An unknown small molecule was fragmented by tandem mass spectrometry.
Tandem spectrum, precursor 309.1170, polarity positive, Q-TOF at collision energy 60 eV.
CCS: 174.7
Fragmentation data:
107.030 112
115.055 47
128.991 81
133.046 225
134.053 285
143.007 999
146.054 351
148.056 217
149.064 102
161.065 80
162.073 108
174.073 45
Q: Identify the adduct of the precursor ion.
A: [M+H]+
Q: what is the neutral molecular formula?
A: C16H18ClFN2O
Q: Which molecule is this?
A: rac-2-[1-({[(2R,3S)-2-(4-chloro-3-fluorophenyl)oxolan-3-yl]amino}methyl)cyclopropyl]acetonitrile
Q: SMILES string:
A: N#CCC1(CNC2CCOC2c2ccc(Cl)c(F)c2)CC1
